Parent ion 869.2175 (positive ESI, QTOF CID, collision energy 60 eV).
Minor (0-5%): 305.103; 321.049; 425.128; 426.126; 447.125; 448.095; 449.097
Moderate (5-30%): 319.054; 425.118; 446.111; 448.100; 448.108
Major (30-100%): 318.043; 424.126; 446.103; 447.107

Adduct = [2M+Na]+
Formula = C23H21NO5S
Fragments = 446.103 C23H21NNaO5S+; 318.043 C15H12NO5S+
Smiles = CCc1ccc(C2c3c(oc4ccccc4c3=O)C(=O)N2C2CCS(=O)(=O)C2)cc1
